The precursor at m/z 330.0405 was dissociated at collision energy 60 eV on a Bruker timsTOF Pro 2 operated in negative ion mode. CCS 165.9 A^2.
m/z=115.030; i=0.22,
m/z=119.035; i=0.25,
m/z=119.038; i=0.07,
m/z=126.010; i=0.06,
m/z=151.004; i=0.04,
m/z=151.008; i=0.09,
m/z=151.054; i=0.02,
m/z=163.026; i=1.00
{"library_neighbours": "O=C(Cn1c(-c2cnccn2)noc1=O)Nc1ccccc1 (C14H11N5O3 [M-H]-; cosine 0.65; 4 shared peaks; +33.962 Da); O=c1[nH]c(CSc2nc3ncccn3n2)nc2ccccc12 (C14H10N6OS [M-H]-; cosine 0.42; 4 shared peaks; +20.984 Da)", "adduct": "[M-H]-", "formula": "C14H10ClN5O3", "fragments": "163.026 C6H3N4O2-, 126.010 C6H5ClN-, 119.035 C5H3N4-", "smiles": "O=C(Cn1c(-c2ncccn2)noc1=O)Nc1ccccc1Cl"}
